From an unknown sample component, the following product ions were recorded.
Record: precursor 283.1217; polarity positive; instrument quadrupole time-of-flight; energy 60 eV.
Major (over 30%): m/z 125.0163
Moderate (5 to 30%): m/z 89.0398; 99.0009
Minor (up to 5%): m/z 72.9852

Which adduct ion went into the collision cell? [M+H]+. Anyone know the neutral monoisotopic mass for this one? 282.1135. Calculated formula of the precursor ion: C14H20ClN2O2+. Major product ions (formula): 125.0163 C7H6Cl+, 89.0398 C7H5+. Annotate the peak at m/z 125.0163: C7H6Cl+. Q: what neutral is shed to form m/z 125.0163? C7H14N2O2. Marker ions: 125.0163 = chlorobenzyl. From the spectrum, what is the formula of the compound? C14H19ClN2O2. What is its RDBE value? 6. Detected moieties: amide; secondary amine; benzene ring; pyrrolidine; aryl chloride. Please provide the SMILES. CN(C(=O)COCc1ccccc1Cl)C1CCNC1.
